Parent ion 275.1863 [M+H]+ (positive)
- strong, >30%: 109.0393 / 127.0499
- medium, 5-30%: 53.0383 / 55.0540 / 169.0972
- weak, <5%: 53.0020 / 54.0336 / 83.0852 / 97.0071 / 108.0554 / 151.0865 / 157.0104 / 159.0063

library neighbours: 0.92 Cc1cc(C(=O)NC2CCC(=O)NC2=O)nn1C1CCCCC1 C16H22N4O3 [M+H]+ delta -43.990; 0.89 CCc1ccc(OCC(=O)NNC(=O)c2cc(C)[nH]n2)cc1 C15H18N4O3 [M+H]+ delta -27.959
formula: C15H22N4O
fragments: 109.0393 C5H5N2O+; 55.0540 C4H7+; 53.0383 C4H5+
smiles: Cc1cc(-c2nc(C3CCCCC3)no2)nn1C(C)C
name: 3-cyclohexyl-5-[5-methyl-1-(propan-2-yl)-1H-pyrazol-3-yl]-1,2,4-oxadiazole
instrument: Orbitrap ID-X
collision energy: NCE 60
